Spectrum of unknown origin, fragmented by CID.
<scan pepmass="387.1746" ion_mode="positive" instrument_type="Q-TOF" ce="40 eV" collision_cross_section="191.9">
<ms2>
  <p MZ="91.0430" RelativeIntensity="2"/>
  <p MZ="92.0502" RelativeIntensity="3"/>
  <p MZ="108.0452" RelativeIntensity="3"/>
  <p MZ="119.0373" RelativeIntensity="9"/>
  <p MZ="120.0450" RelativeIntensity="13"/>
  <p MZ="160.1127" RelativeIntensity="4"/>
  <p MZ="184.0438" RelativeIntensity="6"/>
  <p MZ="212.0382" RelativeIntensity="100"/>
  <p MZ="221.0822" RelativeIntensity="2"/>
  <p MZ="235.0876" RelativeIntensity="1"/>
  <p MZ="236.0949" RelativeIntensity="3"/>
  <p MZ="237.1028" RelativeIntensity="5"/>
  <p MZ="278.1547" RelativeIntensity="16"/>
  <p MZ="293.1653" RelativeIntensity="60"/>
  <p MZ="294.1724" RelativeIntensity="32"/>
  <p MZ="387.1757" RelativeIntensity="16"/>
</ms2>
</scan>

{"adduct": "[M+H]+", "formula": "C21H26N2O3S", "smiles": "CCS(=O)(=O)Nc1cccc(C(=O)N2CC(C(C)(C)C)c3ccccc32)c1", "name": "N-[3-(3-tert-butyl-2,3-dihydro-1H-indole-1-carbonyl)phenyl]ethane-1-sulfonamide"}
